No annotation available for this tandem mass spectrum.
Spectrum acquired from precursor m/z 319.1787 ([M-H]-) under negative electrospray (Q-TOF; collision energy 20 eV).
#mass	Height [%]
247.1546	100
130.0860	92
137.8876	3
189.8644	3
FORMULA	C16H24N4O3
SMILES	CC(C)N(CCC(=O)O)C(=O)C1CCN(c2cnccn2)CC1
NAME	3-[N-(propan-2-yl)-1-[1-(pyrazin-2-yl)piperidin-4-yl]formamido]propanoic acid
